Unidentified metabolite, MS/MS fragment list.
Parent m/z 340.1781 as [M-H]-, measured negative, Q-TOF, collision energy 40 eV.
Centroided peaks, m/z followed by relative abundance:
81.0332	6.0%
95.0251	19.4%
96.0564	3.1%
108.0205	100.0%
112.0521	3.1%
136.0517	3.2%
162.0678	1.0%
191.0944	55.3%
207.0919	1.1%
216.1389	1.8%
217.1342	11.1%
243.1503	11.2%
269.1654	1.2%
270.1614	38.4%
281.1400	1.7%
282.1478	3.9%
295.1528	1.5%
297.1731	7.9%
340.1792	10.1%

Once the [M-H]- adduct is accounted for, M = 340.1781 + 1.0073 = 341.1854 Da.
Note: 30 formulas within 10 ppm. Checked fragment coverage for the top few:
C18H23N5O2 +0.6 ppm, 99%
C15H24FN5O3 -2.8 ppm, 99%
C13H24ClN9 +3.1 ppm, 96%
C15H27N5O2S -9.3 ppm, 97%
Fragment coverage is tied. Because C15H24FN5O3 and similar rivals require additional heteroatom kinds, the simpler C18H23N5O2 is chosen (+0.6 ppm; RDBE 10).
What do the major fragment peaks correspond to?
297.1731 C17H21N4O-, loss of isocyanic acid (CHNO)
217.1342 C13H17N2O-, loss of C5H5N3O
191.0944 C9H11N4O-, loss of C9H11NO
136.0517 C6H6N3O-, loss of C12H16N2O
112.0521 C4H6N3O-, loss of C14H16N2O
108.0205 C4H2N3O-, loss of C14H20N2O
96.0564 C4H6N3-, loss of C14H16N2O2
95.0251 C4H3N2O-, loss of C14H19N3O
81.0332 C5H5O-, loss of C13H17N5O
Structural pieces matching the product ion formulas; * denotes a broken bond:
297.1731 *Cn1cc(NC(=O)C2CN(Cc3ccccc3)CC2C)cn1
217.1342 *NC(=O)C1CN(Cc2ccccc2)CC1C
191.0944 *N1CC(C)C(C(=O)Nc2cnn(*)c2)C1
112.0521 *C(=O)Nc1cnn(*)c1
Formula C18H23N5O2 - structure CC1CN(Cc2ccccc2)CC1C(=O)Nc1cnn(CC(N)=O)c1.
Note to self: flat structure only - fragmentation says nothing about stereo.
